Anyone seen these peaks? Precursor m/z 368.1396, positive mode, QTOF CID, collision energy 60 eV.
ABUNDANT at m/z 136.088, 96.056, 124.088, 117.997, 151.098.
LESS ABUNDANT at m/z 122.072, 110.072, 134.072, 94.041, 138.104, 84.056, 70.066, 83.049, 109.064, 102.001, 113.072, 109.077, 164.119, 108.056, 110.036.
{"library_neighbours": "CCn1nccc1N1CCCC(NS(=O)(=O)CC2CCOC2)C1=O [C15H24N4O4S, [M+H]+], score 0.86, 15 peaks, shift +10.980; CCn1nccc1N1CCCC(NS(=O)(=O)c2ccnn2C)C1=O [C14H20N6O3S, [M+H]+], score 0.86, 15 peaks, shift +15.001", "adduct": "[M+H]+", "neutral_mass": "367.1314", "formula": "C15H21N5O4S", "smiles": "CCn1nccc1N1CCCC(NS(=O)(=O)c2c(C)noc2C)C1=O"}
